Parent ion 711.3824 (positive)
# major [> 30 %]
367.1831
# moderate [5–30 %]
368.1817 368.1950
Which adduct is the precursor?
[2M+Na]+
How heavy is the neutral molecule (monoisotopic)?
344.1961
Which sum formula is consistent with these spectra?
C17H24N6O2
MS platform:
Bruker timsTOF Pro 2
CE:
20 eV
Collision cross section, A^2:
272.3
